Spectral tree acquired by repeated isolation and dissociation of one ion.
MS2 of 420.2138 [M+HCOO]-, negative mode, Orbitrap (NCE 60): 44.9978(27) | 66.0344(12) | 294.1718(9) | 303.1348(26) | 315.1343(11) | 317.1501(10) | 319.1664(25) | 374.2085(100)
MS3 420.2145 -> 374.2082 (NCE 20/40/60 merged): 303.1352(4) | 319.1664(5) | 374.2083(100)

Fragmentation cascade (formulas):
C22H26N7O2- -(CH2O2)-> C21H24N7-
1. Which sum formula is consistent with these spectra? C21H25N7
2. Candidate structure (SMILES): Cc1cc(Nc2cc(N3CCN(C)CC3)nc(C=Cc3ccccc3)n2)n[nH]1
